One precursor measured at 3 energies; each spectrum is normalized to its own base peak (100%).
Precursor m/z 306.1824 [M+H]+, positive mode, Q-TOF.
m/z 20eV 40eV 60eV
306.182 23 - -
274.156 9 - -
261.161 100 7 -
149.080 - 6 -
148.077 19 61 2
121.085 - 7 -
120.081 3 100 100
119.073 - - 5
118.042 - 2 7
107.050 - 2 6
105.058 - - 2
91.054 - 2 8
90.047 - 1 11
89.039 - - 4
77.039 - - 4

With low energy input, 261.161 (C15H21N2O2+) is the prominent product ion; with high energy input, 120.081 (C8H10N+) is.
For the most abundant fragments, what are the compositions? 261.161 C15H21N2O2+, 148.077 C9H10NO+, 120.081 C8H10N+, 90.047 C7H6+
What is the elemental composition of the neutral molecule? C16H23N3O3
Structure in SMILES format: CNC(=O)c1ccc(CN2CCCC2(COC)C(N)=O)cc1
Chemical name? 2-(methoxymethyl)-1-{[4-(methylcarbamoyl)phenyl]methyl}pyrrolidine-2-carboxamide
